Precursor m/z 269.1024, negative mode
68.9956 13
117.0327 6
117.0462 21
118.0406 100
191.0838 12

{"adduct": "[M-H]-", "candidate_formulas": "C12H13F3N4 (+1.6 ppm), C10H19FO7 (-6.7 ppm), C17H18OS (+6.8 ppm), C9H14N6O4 (+7.5 ppm); 22 CHNOPSFCl formulas within 10 ppm", "formula": "C12H13F3N4", "smiles": "N#Cc1cccnc1NC1CC(NCC(F)(F)F)C1", "instrument": "Bruker timsTOF Pro 2", "collision_energy": "20/40 eV combined", "ccs": "157.4"}
